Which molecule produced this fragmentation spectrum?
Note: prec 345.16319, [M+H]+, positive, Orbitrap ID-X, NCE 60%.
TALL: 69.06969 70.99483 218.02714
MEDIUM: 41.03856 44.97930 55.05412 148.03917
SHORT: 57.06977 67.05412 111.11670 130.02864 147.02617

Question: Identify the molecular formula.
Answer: C19H24N2O2S
Question: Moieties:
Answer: carboxylic acid; secondary amine; benzene ring; thiazole
Question: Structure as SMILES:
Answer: CC1(C)CCCCC1NCc1csc(-c2cccc(C(=O)O)c2)n1
